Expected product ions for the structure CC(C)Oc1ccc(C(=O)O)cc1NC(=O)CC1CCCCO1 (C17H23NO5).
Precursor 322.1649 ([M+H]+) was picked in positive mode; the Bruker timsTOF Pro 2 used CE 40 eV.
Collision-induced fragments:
67.0547|5(C5H7+)  80.0501|7(C5H6N+)  85.0653|71(C5H9O+)  108.0448|25(C6H6NO+)  110.0605|3(C6H8NO+)  136.0398|100(C7H6NO2+)  152.0348|3(C7H6NO3+)  154.0505|22(C7H8NO3+)
